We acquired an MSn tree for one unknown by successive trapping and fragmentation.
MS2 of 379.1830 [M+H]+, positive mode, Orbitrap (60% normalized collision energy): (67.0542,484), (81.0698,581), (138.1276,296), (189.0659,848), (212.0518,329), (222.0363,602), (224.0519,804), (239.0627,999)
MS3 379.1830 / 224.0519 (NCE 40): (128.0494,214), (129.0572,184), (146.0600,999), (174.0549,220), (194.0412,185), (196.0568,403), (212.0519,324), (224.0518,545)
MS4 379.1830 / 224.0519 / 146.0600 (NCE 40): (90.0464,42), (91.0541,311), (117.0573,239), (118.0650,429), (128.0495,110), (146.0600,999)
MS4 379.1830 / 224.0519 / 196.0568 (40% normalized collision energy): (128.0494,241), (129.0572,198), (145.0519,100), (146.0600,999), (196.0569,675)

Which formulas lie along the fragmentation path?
C20H25F2N2O3+, minus C9H17NO gives C11H8F2NO2+, minus C2F2O gives C9H8NO+
C20H25F2N2O3+, minus C9H17NO gives C11H8F2NO2+, minus CO gives C10H8F2NO+
{"formula": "C20H24F2N2O3", "class": "Quinolines and derivatives / Quinoline carboxamides", "smiles": "CC(C)(O)C1CCC(NC(=O)c2cnc3cc(OC(F)F)ccc3c2)CC1", "name": "HPGDS inhibitor 2"}
